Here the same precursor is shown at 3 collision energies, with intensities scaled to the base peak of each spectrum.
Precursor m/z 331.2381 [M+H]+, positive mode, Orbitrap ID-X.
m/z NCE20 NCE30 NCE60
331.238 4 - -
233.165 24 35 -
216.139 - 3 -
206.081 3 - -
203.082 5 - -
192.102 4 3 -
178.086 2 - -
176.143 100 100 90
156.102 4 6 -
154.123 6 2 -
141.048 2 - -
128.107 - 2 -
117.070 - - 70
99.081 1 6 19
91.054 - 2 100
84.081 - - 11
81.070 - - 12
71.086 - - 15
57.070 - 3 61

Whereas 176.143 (C12H18N+) is the most intense fragment under gentle conditions, 91.054 (C7H7+) prevails under harsh ones.
Fragments	233.165 C14H21N2O+, 176.143 C12H18N+, 117.070 C9H9+, 99.081 C6H11O+, 91.054 C7H7+, 84.081 C5H10N+, 81.070 C6H9+, 71.086 C5H11+
Formula	C20H30N2O2
Smiles	c1cccc(CCC2CCCN2C(=O)CNC(=O)CC(C)(C)C)c1
